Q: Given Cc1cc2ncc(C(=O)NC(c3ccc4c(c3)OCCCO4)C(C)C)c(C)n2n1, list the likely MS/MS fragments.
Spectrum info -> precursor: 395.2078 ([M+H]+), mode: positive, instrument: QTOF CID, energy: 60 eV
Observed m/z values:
91.055, 22 C7H7+
107.050, 17 C7H7O+
117.070, 15 C9H9+
119.086, 10 C9H11+
121.029, 13 C7H5O2+
123.045, 19 C7H7O2+
135.045, 94 C8H7O2+
146.072, 11 C8H8N3+
150.068, 23
163.076, 100 C10H11O2+
174.067, 16 C9H8N3O+
177.092, 13 C11H13O2+
Collision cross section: 195.7
